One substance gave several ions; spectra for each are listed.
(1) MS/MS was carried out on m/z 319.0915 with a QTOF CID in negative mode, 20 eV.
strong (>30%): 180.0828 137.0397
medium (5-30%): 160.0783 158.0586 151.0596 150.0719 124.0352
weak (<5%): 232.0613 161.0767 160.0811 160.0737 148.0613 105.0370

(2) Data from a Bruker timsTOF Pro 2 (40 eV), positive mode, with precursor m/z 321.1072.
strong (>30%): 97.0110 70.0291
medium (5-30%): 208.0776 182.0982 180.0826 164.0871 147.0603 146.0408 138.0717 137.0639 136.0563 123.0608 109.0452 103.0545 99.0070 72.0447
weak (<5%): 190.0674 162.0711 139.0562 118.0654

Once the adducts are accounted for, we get 320.0988 from 319.0915 as [M-H]-, 320.0999 from 321.1072 as [M+H]+.
Formula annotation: C16H17FN2O2S
Main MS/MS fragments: from the [M+H]+ precursor, 208.0776 C11H11FNO2+, 182.0982 C10H13FNO+, 97.0110 C5H5S+, 72.0447 C3H6NO+, 70.0291 C3H4NO+
SMILES: O=C(NCc1cccs1)N1CCOC(c2cccc(F)c2)C1
